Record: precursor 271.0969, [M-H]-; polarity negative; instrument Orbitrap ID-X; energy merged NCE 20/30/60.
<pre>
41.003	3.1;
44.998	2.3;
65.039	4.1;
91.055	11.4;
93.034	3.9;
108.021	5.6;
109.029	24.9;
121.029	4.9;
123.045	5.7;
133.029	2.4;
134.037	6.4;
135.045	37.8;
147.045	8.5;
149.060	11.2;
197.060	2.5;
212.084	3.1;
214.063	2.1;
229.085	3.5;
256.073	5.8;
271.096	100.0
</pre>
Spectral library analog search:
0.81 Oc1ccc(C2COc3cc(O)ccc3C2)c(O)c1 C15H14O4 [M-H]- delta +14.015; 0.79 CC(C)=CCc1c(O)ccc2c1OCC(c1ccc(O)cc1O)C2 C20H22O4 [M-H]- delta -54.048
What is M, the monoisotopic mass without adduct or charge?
272.1049
Anyone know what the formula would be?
C16H16O4
Assign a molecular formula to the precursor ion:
C16H15O4-
What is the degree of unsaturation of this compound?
9
Classification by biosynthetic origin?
Shikimates and Phenylpropanoids; Isoflavonoids
Structure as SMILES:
COc1ccc(C2COc3cc(O)ccc3C2)c(O)c1
State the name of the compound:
(-)-Vestitol
Most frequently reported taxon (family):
Fabaceae
